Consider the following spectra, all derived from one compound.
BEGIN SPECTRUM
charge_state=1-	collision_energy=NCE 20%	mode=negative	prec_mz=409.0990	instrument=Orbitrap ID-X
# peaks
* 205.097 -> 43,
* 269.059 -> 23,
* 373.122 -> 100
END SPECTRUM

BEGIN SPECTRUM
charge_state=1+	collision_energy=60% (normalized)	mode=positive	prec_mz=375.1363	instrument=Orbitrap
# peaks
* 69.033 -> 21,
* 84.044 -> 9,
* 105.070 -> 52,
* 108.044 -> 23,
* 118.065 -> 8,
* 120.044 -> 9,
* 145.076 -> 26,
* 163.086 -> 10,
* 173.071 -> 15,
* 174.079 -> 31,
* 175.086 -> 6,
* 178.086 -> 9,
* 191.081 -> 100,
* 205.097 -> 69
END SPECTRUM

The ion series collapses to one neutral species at 374.1296 from 409.0990 as [M+Cl]-, 374.1290 from 375.1363 as [M+H]+.
formula	C19H22N2O4S
fragments	from the [M+H]+ precursor, 205.097 C11H13N2O2+, 191.081 C10H11N2O2+, 174.079 C10H10N2O+, 145.076 C9H9N2+, 105.070 C8H9+
smiles	COc1ccc(NS(=O)(=O)CCc2ccccc2)cc1N1CCCC1=O
